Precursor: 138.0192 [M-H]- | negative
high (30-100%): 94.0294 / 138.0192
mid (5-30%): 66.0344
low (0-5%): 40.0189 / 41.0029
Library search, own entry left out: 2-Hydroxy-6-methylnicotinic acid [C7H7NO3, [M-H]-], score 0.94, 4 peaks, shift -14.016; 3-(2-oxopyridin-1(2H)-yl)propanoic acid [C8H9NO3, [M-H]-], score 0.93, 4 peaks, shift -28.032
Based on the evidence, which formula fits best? C6H5NO3
Assign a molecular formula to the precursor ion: C6H4NO3-
Main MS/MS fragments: 94.0294 C5H4NO-, 66.0344 C4H4N-
So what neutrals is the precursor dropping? CO2 (carbon dioxide) to 94.0294
Class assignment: Organoheterocyclic compounds > Pyridines and derivatives > Pyridinecarboxylic acids and derivatives
Where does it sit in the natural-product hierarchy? Amino acids and Peptides / Small peptides
Functional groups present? carboxylic acid, pyridine
Proposed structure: O=C(O)c1ncccc1O
State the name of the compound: 3-HYDROXYPICOLINIC ACID
MS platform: Orbitrap ID-X
Collision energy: NCE 20/30/60 merged
